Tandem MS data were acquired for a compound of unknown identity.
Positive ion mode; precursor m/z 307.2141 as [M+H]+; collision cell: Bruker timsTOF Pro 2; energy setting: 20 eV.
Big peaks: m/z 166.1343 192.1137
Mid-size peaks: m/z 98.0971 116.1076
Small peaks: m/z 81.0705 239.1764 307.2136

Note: [M+H]+ assumed; M = 307.2141 - 1.0073 = 306.2068 Da.
Accurate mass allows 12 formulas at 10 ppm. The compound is C16H26N4O2 (+4.1 ppm, 6 rings plus double bonds).
Which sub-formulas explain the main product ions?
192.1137 C10H14N3O+, loss of C6H13NO
166.1343 C9H16N3+, loss of C7H11NO2
116.1076 C6H14NO+, loss of C10H13N3O
98.0971 C6H12N+, loss of C10H15N3O2
Compound: COC1CCC(NC(=O)NC2CCCCC2n2cccn2)C1; Formula: C16H26N4O2
